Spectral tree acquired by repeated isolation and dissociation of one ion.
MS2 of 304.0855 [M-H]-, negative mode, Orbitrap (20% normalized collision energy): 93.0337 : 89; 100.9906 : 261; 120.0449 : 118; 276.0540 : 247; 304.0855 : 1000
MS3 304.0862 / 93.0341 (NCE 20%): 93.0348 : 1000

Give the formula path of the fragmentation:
C15H15ClN3O2-, minus C9H10ClN3O gives C6H5O-
Q: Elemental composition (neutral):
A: C15H16ClN3O2
Q: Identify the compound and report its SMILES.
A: CC(C(=O)NC1CCOc2ccccc21)n1cc(Cl)cn1
